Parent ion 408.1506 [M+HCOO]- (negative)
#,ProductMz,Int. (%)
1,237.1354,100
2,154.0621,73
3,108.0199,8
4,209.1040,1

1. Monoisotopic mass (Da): 363.1518
2. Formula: C14H20F3N5O3
3. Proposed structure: CCOC(=O)c1c[nH]n(C2CCN(C(=O)NCC(F)(F)F)CC2)c1=N
4. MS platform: Bruker timsTOF Pro 2
5. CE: 40 eV
6. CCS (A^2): 193.2
